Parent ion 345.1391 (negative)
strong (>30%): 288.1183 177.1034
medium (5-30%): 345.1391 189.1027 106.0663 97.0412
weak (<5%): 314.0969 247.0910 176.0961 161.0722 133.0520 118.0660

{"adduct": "[M-H]-", "formula": "C17H22N4O2S", "smiles": "CCNC(=O)c1ccc(NCc2csc(CC(=O)NC)n2)c(C)c1", "instrument": "Bruker timsTOF Pro 2", "collision_energy": "20/40/60 eV combined", "ccs": "195.6"}
